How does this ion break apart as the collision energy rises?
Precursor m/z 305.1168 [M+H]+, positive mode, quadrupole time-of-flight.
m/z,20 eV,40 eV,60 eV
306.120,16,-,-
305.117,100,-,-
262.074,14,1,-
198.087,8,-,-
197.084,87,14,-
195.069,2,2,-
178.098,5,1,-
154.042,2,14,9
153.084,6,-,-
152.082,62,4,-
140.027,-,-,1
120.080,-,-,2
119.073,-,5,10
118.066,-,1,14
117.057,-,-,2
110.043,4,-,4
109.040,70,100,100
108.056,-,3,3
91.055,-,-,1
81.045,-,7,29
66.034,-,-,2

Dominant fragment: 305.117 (C15H18ClN4O+) at low energy, 109.040 (C5H5N2O+) at high energy.
Formula: C15H17ClN4O
Smiles: Cc1nc(C(=O)N2CCN(c3ccc(Cl)cc3)CC2)c[nH]1
